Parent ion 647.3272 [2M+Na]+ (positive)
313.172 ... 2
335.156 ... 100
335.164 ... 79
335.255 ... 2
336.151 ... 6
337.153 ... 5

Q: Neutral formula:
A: C16H20N6O
Q: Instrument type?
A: Bruker timsTOF Pro 2
Q: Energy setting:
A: 20 eV
Q: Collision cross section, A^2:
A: 265.8
